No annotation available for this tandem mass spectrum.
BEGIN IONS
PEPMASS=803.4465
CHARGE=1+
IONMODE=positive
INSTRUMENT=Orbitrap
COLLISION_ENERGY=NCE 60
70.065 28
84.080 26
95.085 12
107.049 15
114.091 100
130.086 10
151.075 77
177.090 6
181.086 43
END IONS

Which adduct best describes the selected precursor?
[M+H]+
Suggest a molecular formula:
C46H62N2O10
Which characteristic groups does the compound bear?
ester; amide; methoxy; tertiary amine; benzene ring; piperidine; morpholine
Identify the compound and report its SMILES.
COc1ccc(CCC(OC(=O)C2CCCCN2C(=O)C(c2cc(OC)c(OC)c(OC)c2)C2CCCCC2)c2cccc(OCCN3CCOCC3)c2)cc1OC
What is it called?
SAFit2
